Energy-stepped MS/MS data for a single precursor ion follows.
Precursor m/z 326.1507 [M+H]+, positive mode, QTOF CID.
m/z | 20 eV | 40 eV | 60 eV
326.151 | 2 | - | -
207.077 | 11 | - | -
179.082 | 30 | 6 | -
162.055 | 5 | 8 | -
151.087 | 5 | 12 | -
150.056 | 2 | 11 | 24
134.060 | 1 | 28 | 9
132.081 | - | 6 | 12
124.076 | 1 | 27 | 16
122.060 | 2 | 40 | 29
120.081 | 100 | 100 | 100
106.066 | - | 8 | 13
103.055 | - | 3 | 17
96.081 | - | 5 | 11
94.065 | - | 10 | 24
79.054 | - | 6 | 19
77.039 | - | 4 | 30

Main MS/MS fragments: 207.077 C10H11N2O3+; 179.082 C9H11N2O2+; 151.087 C8H11N2O+; 150.056 C8H8NO2+; 134.060 C8H8NO+; 132.081 C9H10N+; 124.076 C7H10NO+; 122.060 C7H8NO+
What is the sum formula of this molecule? C18H19N3O3
SMILES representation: O=C(NCC(=O)N1CCc2ccccc21)c1noc2c1CCCC2
